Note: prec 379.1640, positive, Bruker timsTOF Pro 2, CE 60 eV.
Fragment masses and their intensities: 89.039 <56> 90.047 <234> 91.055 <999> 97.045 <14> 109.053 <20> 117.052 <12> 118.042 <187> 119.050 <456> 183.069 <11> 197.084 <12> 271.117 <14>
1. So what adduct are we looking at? [M+H]+
2. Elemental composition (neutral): C20H21F3N2O2
3. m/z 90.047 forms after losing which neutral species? C13H16F3N2O2
4. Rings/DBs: 10
5. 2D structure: Cc1ccc(OCc2cccc(C(=O)N3CCC(C(F)(F)F)CC3)c2)cn1
